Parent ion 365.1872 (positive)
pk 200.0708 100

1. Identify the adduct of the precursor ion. [M+H]+
2. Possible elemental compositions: C20H29O4P (-1.2 ppm), C21H29ClO3 (-1.6 ppm), C12H22F6N6 (-3.0 ppm), C13H26FN6O3P (+3.1 ppm), C22H24N2O3 (+3.4 ppm); 31 CHNOPSFCl formulas within 5 ppm
3. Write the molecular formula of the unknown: C22H24N2O3
4. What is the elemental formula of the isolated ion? C22H25N2O3+
5. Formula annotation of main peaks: 200.0708 C12H10NO2+
6. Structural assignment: c1(C=CC(=O)NCCc2ccccc2OCC)c[nH]c2c(OC)cccc12
7. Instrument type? Orbitrap ID-X
8. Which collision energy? 20% (normalized)
